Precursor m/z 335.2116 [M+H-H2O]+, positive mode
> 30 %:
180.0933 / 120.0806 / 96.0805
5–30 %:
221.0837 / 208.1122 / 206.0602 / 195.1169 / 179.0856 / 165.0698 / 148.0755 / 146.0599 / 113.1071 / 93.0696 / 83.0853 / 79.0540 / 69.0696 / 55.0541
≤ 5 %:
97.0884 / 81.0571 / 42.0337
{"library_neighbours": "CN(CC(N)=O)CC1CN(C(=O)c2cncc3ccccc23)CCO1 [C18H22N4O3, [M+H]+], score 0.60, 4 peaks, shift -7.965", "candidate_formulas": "C22H28N2O2 (-0.5 ppm), C17H28F4N2O (+3.2 ppm), C15H25FN8O (+3.8 ppm); 13 CHNOPSFCl formulas within 5 ppm", "formula": "C22H28N2O2", "smiles": "Cc1ccc(C(O)(C(=O)NNC2CCCCC2)c2ccc(C)cc2)cc1", "instrument": "Orbitrap ID-X", "collision_energy": "NCE 60"}
